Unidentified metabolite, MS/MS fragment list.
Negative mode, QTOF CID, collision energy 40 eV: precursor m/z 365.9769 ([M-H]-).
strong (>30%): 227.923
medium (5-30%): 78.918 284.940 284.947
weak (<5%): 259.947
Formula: C13H11BrClN5O
Smiles: CN(Cc1nnc[nH]1)C(=O)c1[nH]c2ccc(Br)cc2c1Cl
Name: 5-bromo-3-chloro-N-methyl-N-[(4H-1,2,4-triazol-3-yl)methyl]-1H-indole-2-carboxamide
